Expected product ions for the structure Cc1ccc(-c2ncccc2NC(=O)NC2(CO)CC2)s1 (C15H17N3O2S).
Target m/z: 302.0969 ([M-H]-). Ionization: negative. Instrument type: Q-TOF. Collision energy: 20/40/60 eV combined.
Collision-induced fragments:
{"moz": [84.045,112.040,117.045,130.052,131.061,155.061,174.026,189.049],
 "rel_int": [3,28,4,3,14,29,3,100]}
